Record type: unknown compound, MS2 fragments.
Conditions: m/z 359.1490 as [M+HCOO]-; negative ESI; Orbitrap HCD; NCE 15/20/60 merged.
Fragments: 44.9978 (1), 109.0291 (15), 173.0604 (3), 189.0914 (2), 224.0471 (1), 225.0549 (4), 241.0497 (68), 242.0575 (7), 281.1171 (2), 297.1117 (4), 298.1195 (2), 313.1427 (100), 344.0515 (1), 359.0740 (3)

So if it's [M+HCOO]-, the molecule itself is 359.1490 - 44.9982 = 314.1508 Da.
The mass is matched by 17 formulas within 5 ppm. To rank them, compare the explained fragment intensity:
C19H22O4 -3.2 ppm, 99%
C17H24F2OS -2.5 ppm, 97%
C10H24FN4O4P -3.6 ppm, 88%
C9H20F2N6O4 -1.9 ppm, 87%
C13H23N4O3P +0.1 ppm, 65%
Fragment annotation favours C19H22O4, with a -3.2 ppm error and RDBE of 9.
The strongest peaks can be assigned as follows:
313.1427 C19H21O4-, loss of formic acid from the adduct (CH2O2)
297.1117 C18H17O4-, loss of C2H6O2
242.0575 C14H10O4-, loss of C6H13O2
241.0497 C14H9O4-, loss of C6H14O2
225.0549 C14H9O3-, loss of C6H14O3
109.0291 C6H5O2-, loss of C14H18O4
Fragment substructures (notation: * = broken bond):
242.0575 *c1cc(OC)c(O)cc1C(*)c1ccc(O)c(O)c1
241.0497 *c1cc(OC)c(O)cc1C(*)c1ccc(O)c(O)c1
109.0291 *c1ccc(O)c(O)c1
Which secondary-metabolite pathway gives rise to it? Shikimates and Phenylpropanoids; Lignans; Arylnaphthalene and aryltetralin lignans
Where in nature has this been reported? Machilus robusta
Assigned: (+)-(7'S,8S,8'S)-3',4,4'-trihydroxy-5-methoxy-2,7'-cyclolignan / C19H22O4 / COc1cc2c(cc1O)C(c1ccc(O)c(O)c1)C(C)C(C)C2
